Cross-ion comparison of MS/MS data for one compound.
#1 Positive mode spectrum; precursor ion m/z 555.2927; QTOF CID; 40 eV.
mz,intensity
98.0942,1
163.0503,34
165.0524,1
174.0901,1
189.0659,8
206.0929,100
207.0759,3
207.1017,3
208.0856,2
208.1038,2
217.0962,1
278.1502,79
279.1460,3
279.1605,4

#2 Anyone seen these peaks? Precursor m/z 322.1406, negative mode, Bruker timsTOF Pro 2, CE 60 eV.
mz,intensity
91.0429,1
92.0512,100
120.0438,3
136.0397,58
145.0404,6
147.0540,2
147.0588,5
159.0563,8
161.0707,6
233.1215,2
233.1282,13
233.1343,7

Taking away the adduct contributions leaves 277.1427 from 555.2927 as [2M+H]+, 277.1424 from 322.1406 as [M+HCOO]-.
Question: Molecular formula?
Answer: C14H19N3O3
Question: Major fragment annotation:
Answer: from the [2M+H]+ precursor, 278.1502 C14H20N3O3+; 207.0759 C10H11N2O3+; 206.0929 C10H12N3O2+; 189.0659 C10H9N2O2+; 163.0503 C8H7N2O2+
Question: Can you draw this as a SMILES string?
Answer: c1c(NC(N)=O)cccc1C(=O)N1CCOCC1(C)C
